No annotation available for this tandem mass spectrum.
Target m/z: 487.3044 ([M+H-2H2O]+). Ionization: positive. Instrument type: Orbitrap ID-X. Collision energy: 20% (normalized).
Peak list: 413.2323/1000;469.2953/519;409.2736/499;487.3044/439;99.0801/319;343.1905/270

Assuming [M+H-2H2O]+, subtracting the adduct gives 487.3044 + 35.0139 = 522.3183 Da for the neutral.
At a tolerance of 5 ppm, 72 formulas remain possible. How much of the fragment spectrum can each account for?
C23H47N4O7P 0.0 ppm, 70%
C24H47ClN4O6 -0.3 ppm, 70%
C19H44F2N6O8 -1.2 ppm, 100%
C27H48F2O5S -1.5 ppm, 100%
C29H46O8 -1.9 ppm, 100%
Candidate C29H46O8 preferred (-1.9 ppm, RDBE 7); candidates such as C19H44F2N6O8 achieve the same coverage only with more heteroatom kinds.
Product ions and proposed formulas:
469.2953 C29H41O5+, loss of water (H2O)
413.2323 C25H33O5+, loss of C4H10O
409.2736 C27H37O3+, loss of C2H6O3
343.1905 C21H27O4+, loss of C8H16O2
99.0801 C6H11O+, loss of C23H32O5
Compound: 3-O-Acetyl-20-hydroxyecdysone. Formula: C29H46O8. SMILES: C1C(OC(C)=O)C(O)CC2(C)C1C(=O)C=C1C2CCC2(C)C(C(C)(O)C(O)CCC(C)(C)O)CCC12O.
Chemical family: Lipids and lipid-like molecules / Steroids and steroid derivatives
